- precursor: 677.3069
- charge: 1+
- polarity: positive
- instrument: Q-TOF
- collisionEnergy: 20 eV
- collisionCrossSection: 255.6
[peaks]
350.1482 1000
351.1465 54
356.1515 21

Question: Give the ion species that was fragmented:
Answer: [2M+Na]+
Question: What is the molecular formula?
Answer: C18H21N3O3
Question: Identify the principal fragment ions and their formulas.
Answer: 350.1482 C18H21N3NaO3+
